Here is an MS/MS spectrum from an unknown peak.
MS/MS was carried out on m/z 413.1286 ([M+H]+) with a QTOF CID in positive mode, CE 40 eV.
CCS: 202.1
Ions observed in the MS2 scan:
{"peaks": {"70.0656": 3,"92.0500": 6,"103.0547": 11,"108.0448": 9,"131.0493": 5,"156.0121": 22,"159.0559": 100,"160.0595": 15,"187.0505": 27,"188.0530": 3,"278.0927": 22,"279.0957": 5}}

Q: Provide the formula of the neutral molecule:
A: C20H20N4O4S
Q: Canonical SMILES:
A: O=C(Cc1n[nH]c(=O)c2ccccc12)Nc1ccc(S(=O)(=O)N2CCCC2)cc1
